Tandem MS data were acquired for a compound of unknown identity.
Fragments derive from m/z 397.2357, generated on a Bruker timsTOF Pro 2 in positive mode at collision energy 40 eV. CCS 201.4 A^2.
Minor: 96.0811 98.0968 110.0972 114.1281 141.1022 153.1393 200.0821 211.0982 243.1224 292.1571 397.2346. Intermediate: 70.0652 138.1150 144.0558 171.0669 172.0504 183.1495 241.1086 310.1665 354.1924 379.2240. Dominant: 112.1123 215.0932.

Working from [M+H]+: M = 397.2357 - 1.0073 = 396.2284 Da.
At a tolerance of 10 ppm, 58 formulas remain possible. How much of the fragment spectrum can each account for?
C18H37FN2O2S2 +0.9 ppm, 86%
C13H30ClFN10O +1.9 ppm, 81%
C12H30FN10O2P +2.4 ppm, 86%
C21H28N6O2 +2.6 ppm, 97%
C16H29ClN10 +4.8 ppm, 80%
Since C21H28N6O2 explains more fragment intensity than any rival, it was chosen (+2.6 ppm, RDBE 11).
Interpreting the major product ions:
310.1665 C17H20N5O+, loss of C4H9NO
241.1086 C13H13N4O+, loss of C8H16N2O
215.0932 C11H11N4O+, loss of C10H18N2O
183.1495 C10H19N2O+, loss of C11H10N4O
171.0669 C9H7N4+, loss of C12H22N2O2
144.0558 C8H6N3+, loss of C13H23N3O2
112.1123 C7H14N+, loss of C14H15N5O2
Our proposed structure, CC(C)N1CCCC(N2CCN(C(=O)c3cc(-n4cccn4)ccn3)CC2)C1=O, matches the formula C21H28N6O2.
